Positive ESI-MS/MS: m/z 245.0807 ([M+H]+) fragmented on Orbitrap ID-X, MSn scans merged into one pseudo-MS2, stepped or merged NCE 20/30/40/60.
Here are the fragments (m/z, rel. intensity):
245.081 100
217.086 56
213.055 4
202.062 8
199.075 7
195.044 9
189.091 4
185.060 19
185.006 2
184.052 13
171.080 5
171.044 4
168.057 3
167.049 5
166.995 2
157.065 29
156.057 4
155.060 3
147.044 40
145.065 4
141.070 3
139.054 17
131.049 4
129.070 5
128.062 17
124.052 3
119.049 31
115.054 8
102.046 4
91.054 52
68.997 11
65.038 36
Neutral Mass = 244.0736
Precursor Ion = C14H13O4+
Fragments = 217.086 C13H13O3+, 202.062 C12H10O3+, 195.044 C13H7O2+, 185.060 C12H9O2+, 184.052 C12H8O2+, 119.049 C8H7O+, 91.054 C7H7+, 65.038 C5H5+
Formula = C14H12O4
Rdbe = 9
Class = Phenylpropanoids and polyketides / Kavalactones
Groups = phenol, methoxy, benzene ring
Name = 6-[2-(4-Hydroxyphenyl)ethenyl]-4-methoxypyran-2-one
Smiles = COc1cc(C=Cc2ccc(O)cc2)oc(=O)c1
Main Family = Zingiberaceae
